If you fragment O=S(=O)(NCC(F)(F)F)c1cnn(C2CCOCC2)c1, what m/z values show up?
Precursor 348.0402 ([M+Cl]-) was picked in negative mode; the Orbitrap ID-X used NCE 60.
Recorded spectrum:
{"m_z": [63.9619,66.0344,67.0296,68.9952,93.0453,121.0766,151.0870,215.0490], "I": [19,5,62,88,15,6,100,28], "annotation": ["O2S-","","C3H3N2-","CF3-","C5H5N2-","C7H9N2-","C8H11N2O-","C8H11N2O3S-"]}
